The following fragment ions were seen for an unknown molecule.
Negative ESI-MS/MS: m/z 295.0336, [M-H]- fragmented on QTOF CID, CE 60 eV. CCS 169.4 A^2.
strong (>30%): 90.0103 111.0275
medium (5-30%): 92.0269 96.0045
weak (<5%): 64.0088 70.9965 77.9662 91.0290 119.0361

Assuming [M-H]-, subtracting the adduct gives 295.0336 + 1.0073 = 296.0409 Da for the neutral.
Mass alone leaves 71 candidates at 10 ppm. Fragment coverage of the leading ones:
C8H13FN4O3S2 -1.5 ppm, 100%
C11H12N4O2S2 +2.4 ppm, 100%
C9H17N2O3PS2 -3.2 ppm, 100%
Coverage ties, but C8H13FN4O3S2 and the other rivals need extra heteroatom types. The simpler C11H12N4O2S2 is right (+2.4 ppm; RDBE 8).
Assign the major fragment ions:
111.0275 C6H7S-, loss of C5H4N4O2S
96.0045 C5H4S-, loss of C6H7N4O2S
92.0269 C4H2N3-, loss of C7H9NO2S2
91.0290 C5H3N2-, loss of C6H8N2O2S2
90.0103 C4N3-, loss of C7H11NO2S2
Substructures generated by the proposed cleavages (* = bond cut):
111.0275 *c1cc(C)c(C)s1
92.0269 *c1nn(*)cc1C#N
90.0103 *c1nn(*)cc1C#N
We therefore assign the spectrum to Cc1cc(S(=O)(=O)Nc2nn(C)cc2C#N)sc1C, a compound of formula C11H12N4O2S2.
